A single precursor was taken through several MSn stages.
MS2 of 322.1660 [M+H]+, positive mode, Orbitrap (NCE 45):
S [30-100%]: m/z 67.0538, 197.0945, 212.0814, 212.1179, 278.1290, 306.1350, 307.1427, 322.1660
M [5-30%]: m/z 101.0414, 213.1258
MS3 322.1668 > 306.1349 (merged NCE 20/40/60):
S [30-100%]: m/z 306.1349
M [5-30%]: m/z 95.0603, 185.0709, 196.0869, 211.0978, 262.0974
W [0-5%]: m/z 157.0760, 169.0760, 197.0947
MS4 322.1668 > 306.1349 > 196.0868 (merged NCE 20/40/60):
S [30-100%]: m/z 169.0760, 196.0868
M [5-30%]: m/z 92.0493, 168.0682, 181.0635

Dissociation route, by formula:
C18H20N5O+ -(CH4)-> C17H16N5O+ -(C5H6N2O)-> C12H10N3+
1. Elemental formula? C18H19N5O
2. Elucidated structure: Cc1ccc(Oc2ccc(Nc3cc(C(C)C)ncn3)cc2)nn1
